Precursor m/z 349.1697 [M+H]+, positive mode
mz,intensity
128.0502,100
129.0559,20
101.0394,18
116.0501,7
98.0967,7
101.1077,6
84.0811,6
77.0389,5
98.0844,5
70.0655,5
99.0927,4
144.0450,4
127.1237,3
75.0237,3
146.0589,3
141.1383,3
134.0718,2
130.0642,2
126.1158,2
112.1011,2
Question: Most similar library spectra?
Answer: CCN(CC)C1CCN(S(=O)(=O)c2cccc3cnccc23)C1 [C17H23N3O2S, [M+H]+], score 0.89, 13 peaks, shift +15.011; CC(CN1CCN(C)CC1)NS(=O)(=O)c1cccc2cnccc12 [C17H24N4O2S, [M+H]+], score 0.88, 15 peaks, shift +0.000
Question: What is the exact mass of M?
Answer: 348.1620
Question: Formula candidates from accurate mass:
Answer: C13H27ClF2N2O4 (-0.9 ppm), C17H24N4O2S (+1.2 ppm), C11H24ClF3N6O (-8.0 ppm), C13H20N10S (+8.9 ppm); 57 CHNOPSFCl formulas within 10 ppm
Question: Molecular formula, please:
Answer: C17H24N4O2S
Question: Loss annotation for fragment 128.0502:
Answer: C8H19N3O2S
Question: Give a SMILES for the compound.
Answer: CC(CNS(=O)(=O)c1cccc2cnccc12)N1CCN(C)CC1
Question: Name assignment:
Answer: N-[2-(4-methylpiperazin-1-yl)propyl]isoquinoline-5-sulfonamide
Question: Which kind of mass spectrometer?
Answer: Bruker timsTOF Pro 2
Question: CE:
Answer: 60 eV
Question: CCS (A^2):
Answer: 179.9
